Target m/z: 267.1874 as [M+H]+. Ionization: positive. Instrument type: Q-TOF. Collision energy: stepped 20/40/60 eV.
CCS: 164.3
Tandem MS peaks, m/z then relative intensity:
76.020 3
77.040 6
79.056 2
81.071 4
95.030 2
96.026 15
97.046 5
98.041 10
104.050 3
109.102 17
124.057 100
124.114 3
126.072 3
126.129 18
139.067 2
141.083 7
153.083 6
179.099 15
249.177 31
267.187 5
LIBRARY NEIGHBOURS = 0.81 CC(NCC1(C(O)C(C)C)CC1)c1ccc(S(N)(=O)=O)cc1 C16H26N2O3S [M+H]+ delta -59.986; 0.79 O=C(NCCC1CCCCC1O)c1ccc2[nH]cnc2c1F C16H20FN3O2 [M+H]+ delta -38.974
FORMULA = C15H23FN2O
PRECURSOR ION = C15H24FN2O+
SMILES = CC(NCC1(C(O)C(C)C)CC1)c1cncc(F)c1
